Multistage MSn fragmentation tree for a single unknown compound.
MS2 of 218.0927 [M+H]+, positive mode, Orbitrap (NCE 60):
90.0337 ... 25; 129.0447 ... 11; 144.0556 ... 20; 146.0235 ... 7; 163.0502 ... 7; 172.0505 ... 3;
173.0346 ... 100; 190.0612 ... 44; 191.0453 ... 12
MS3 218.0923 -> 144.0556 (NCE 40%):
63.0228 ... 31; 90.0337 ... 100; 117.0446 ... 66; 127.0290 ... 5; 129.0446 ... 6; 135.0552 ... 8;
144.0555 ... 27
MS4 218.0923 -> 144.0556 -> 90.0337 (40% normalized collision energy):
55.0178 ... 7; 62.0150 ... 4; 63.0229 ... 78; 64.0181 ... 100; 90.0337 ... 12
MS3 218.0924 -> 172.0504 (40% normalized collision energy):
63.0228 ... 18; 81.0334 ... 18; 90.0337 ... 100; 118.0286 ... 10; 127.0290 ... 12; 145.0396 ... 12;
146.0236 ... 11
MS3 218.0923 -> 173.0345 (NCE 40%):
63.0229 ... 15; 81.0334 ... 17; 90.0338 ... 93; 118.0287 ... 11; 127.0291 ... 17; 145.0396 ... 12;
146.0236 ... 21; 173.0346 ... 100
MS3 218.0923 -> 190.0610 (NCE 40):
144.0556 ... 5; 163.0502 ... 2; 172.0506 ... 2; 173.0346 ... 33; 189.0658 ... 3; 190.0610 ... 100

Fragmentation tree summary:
C11H12N3O2+ -(C3H6O2)-> C8H6N3+ -(C2H2N2)-> C6H4N+
C11H12N3O2+ -(C2H6O)-> C9H6N3O+
C11H12N3O2+ -(C2H7N)-> C9H5N2O2+
C11H12N3O2+ -(C2H4)-> C9H8N3O2+
Question: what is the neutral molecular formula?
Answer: C11H11N3O2
Question: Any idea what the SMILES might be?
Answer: CCNc1ncnc2cc(C(=O)O)ccc12
